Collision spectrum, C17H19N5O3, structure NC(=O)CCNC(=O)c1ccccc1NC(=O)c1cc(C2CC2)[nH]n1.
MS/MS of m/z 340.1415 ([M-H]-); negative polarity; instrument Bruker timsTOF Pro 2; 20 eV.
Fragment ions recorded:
232.0728 (3), 251.0943 (100), 269.1040 (28), 322.1306 (7), 340.1411 (59)
